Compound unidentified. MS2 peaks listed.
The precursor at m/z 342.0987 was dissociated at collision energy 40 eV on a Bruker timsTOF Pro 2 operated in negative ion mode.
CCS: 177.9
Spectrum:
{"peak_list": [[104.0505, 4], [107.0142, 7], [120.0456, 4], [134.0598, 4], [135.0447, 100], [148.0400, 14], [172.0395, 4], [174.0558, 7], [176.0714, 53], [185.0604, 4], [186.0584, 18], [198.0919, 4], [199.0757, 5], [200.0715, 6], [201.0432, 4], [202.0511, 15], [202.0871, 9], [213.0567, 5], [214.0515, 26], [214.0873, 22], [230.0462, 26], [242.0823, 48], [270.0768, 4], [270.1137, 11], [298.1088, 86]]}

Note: [M-H]- assumed; M = 342.0987 + 1.0073 = 343.1060 Da.
Of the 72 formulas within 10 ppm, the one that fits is C18H17NO6 (+1.1 ppm, RDBE 11).
Sub-formulas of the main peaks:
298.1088 C17H16NO4-, loss of carbon dioxide (CO2)
242.0823 C14H12NO3-, loss of C4H4O3
230.0462 C12H8NO4-, loss of C6H8O2
214.0873 C13H12NO2-, loss of C5H4O4
214.0515 C12H8NO3-, loss of C6H8O3
176.0714 C10H10NO2-, loss of C8H6O4
135.0447 C8H7O2-, loss of C10H9NO4
Substructure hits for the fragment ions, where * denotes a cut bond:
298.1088 *c1coc(C(=O)N2CCCC2c2ccc3c(c2)OCCO3)c1
135.0447 *c1ccc2c(c1)OCCO2
Solution: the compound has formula C18H17NO6 and SMILES O=C(c1cc(C(=O)O)co1)N1CCCC1c1ccc2c(c1)OCCO2.
